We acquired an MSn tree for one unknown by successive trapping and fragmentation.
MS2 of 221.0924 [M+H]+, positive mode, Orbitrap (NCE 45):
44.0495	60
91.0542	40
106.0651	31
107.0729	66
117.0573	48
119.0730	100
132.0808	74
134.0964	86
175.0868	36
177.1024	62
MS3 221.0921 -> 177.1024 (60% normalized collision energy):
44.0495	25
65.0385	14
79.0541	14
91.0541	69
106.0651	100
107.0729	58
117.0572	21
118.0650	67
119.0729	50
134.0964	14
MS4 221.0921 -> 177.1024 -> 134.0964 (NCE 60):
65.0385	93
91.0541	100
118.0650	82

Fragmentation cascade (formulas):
C11H13N2O3+ -(CO2)-> C10H13N2O+ -(CHNO)-> C9H12N+
What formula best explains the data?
C11H12N2O3
Report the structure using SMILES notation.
Cc1cc(C(=O)O)ccc1N1CCNC1=O
